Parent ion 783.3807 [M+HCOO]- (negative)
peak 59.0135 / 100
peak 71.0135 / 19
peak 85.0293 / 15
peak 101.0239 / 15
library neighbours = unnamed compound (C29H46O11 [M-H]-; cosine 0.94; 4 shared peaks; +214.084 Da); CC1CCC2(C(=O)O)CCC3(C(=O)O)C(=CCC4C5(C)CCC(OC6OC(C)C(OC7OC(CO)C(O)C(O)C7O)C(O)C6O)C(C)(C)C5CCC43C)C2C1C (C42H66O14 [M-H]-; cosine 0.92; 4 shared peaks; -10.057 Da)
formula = C38H58O14
diagnostic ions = 59.0135 = acetate or sugar cross-ring ion
np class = Terpenoids > Steroids > Cardenolides
groups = ester; lactone; alcohol; methoxy; glycoside; steroid-type tetracycle
smiles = COC1CC(OC2CCC3(C)C(CCC4C3CCC3(C)C(C5=CC(=O)OC5)C(OC(C)=O)CC43O)C2)OC(C)C1OC1OC(CO)C(O)C(O)C1O
name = Urechitoxin
main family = Apocynaceae
instrument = Orbitrap ID-X
collision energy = NCE 60
